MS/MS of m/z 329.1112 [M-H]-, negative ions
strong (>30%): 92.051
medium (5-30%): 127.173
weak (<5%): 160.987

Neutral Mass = 330.1191
Candidate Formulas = C13H22N4O2S2 (+0.2 ppm), C15H17F3N2O3 (-2.0 ppm), C17H21ClF2O2 (-4.1 ppm), C9H22N4O7S (-7.4 ppm), C15H20F2N2O2S (-8.7 ppm); 65 CHNOPSFCl formulas within 10 ppm
Formula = C15H17F3N2O3
Precursor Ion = C15H16F3N2O3-
Smiles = O=C(O)c1cccc(CNC(=O)N2CCCC(C(F)(F)F)C2)c1
Instrument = Bruker timsTOF Pro 2
Collision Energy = 60 eV
Ccs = 191.6
